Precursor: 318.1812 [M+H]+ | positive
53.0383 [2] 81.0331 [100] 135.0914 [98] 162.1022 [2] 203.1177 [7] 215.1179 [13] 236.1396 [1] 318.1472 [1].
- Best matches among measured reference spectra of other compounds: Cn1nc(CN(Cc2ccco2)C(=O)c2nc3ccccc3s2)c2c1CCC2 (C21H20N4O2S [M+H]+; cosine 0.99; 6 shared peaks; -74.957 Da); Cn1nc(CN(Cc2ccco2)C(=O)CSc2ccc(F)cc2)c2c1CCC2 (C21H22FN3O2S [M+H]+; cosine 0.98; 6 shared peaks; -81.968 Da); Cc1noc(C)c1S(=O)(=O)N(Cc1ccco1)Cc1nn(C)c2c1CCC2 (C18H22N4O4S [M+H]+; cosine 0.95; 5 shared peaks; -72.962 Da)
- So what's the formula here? C17H23N3O3
- Major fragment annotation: 215.1179 C13H15N2O+; 135.0914 C8H11N2+; 81.0331 C5H5O+
- Resolved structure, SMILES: CCOCC(=O)N(Cc1ccco1)Cc1nn(C)c2c1CCC2
- Which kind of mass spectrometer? Orbitrap ID-X
- CE: NCE 30%
